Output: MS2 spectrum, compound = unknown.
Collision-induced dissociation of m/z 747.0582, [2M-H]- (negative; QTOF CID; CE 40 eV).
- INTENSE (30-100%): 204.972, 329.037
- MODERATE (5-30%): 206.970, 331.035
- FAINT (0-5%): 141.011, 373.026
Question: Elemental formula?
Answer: C14H15ClN2O6S
Question: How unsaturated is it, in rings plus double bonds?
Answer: 8
Question: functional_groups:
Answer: carboxylic acid, methoxy, sulfonamide, benzene ring, aryl chloride
Question: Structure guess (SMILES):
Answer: COc1cc(S(=O)(=O)N(C)c2c(C)noc2C)c(Cl)cc1C(=O)O
